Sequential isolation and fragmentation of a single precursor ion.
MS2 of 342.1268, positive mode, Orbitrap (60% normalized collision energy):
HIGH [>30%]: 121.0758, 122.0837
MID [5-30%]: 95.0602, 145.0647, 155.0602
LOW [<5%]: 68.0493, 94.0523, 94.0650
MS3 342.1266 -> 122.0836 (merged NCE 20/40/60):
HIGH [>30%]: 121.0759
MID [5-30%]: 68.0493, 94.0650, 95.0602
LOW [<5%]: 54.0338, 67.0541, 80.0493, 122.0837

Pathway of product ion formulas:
C18H20N3O2S+ -(C11H10NO2S)-> C7H10N2+
Question: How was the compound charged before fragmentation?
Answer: [M+H]+
Question: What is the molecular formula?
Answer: C18H19N3O2S
Question: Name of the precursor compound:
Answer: 4-methyl-1-{[1-(naphthalene-1-sulfonyl)azetidin-3-yl]methyl}-1H-pyrazole
Question: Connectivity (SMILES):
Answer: Cc1cnn(CC2CN(S(=O)(=O)c3cccc4ccccc34)C2)c1
